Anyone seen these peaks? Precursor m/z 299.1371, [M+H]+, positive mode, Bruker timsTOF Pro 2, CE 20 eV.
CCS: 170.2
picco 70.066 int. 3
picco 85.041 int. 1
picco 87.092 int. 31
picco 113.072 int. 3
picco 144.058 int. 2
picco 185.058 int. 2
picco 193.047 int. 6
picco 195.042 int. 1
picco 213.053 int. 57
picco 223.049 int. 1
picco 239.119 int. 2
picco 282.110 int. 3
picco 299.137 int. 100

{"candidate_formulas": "C10H23N2O6P (+1.5 ppm), C15H17F3N2O (+1.8 ppm), C12H18F4N2O2 (-2.1 ppm), C17H18N2O3 (-6.4 ppm), C8H14F4N8 (+6.9 ppm); 33 CHNOPSFCl formulas within 10 ppm", "formula": "C15H17F3N2O", "precursor_ion": "C15H18F3N2O+", "diagnostic_ions": "70.066 = pyrrolinium (proline/pyrrolidine immonium)", "groups": "amide, primary amine, benzene ring, pyrrolidine, trifluoromethyl", "smiles": "NC1CCN(C(=O)C2CC2c2cccc(C(F)(F)F)c2)C1"}
